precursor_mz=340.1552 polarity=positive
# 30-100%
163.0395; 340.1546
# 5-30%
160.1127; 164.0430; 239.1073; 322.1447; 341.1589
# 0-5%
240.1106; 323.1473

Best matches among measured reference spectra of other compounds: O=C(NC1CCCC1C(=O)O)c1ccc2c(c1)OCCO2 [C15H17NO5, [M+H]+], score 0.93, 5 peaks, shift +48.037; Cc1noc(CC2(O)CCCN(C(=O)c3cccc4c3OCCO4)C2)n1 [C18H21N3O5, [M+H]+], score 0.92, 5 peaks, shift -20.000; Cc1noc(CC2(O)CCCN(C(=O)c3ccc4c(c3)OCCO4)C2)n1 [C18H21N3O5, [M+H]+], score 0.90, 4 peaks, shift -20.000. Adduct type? [M+H]+. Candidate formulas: C11H23FN5O4P (+2.2 ppm), C20H21NO4 (+2.6 ppm), C18H26FNS2 (-3.4 ppm), C12H25N3O6S (+4.5 ppm), C10H22ClF4N5O (+8.9 ppm); 47 CHNOPSFCl formulas within 10 ppm. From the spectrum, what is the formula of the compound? C20H21NO4. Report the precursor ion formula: C20H22NO4+. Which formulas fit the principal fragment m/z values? 322.1447 C20H20NO3+; 163.0395 C9H7O3+; 160.1127 C11H14N+. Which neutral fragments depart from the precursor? H2O (water) to 322.1447. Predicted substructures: amide; benzene ring; morpholine. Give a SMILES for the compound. CC1CN(C(=O)c2cccc3c2OCCO3)CC(c2ccccc2)O1. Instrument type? Bruker timsTOF Pro 2. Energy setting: 20 eV. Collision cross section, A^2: 179.9.
